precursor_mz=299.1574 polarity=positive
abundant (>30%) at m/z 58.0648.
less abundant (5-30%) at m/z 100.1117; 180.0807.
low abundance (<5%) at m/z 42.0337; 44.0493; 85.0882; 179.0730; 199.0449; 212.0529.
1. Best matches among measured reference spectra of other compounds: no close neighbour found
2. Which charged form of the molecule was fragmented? [M+H]+
3. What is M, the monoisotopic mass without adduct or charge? 298.1504
4. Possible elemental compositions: C8H20F2N8S (+0.5 ppm), C18H22N2S (-0.8 ppm), C9H22N4O7 (+4.3 ppm), C20H23Cl (+4.3 ppm), C15H23FN2OS (-4.7 ppm); 13 CHNOPSFCl formulas within 5 ppm
5. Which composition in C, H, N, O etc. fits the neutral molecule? C18H22N2S
6. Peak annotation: 212.0529 C13H10NS+; 180.0807 C13H10N+; 100.1117 C6H14N+; 58.0648 C3H8N+
7. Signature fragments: 58.0648 = dimethyliminium
8. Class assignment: Benzothiazines / Phenothiazines
9. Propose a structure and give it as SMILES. C(C)(CN(C)C)CN1c2ccccc2Sc2ccccc21
10. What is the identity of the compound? trimeprazine
11. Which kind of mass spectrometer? Orbitrap ID-X
12. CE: NCE 60
